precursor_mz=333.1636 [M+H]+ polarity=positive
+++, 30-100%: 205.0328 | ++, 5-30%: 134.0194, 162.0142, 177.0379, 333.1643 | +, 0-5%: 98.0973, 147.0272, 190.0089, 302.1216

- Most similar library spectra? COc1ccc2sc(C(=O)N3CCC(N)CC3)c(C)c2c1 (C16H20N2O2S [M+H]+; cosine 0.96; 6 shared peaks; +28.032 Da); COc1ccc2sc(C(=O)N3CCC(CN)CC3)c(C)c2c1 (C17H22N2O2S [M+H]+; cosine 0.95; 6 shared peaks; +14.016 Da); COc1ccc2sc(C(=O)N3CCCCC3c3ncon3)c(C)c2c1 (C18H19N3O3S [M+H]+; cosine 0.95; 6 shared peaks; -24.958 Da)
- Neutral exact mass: 332.1558
- From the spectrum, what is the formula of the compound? C18H24N2O2S
- Substructure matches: amide; methoxy; secondary amine; benzene ring; piperidine; thiophene
- Inferred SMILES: CNCC1CCN(C(=O)c2sc3ccc(OC)cc3c2C)CC1
- Instrument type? Bruker timsTOF Pro 2
- CE: stepped 20/40/60 eV
- CCS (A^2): 181.8
